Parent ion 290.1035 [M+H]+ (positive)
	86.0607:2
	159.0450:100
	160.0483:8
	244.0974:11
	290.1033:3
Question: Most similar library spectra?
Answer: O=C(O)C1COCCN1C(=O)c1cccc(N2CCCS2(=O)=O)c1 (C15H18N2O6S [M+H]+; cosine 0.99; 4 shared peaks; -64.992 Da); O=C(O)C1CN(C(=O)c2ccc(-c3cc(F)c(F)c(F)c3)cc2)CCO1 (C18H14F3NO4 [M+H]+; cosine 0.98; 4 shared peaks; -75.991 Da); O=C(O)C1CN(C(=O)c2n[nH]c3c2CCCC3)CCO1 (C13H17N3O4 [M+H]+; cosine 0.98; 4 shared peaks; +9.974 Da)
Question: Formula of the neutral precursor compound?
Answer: C15H15NO5
Question: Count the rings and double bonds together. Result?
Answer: 9
Question: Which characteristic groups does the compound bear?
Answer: carboxylic acid, amide, benzene ring, morpholine, furan
Question: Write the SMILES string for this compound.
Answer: Cc1c(C(=O)N2CCOCC2C(=O)O)oc2ccccc12
Question: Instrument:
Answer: Bruker timsTOF Pro 2
Question: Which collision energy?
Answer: 20 eV
